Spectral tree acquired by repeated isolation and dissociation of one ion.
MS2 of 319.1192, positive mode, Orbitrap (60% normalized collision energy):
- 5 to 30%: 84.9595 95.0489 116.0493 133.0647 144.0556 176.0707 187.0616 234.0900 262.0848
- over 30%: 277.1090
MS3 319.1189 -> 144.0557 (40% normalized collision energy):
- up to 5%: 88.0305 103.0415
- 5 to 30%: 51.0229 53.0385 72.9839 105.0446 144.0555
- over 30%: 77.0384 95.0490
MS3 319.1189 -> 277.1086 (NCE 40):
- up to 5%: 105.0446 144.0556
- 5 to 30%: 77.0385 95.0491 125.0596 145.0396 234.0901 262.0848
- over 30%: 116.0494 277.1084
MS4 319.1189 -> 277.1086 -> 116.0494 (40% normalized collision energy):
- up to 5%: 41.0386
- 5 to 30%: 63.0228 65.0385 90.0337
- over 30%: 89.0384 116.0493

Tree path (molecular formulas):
C18H15N4O2+ -(C2H2O)-> C16H13N4O+
Precursor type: [M+H]+. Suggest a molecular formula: C18H14N4O2. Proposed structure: COc1cccc(-c2cc(=O)n3[nH]c(-c4ccccc4)nc3n2)c1.
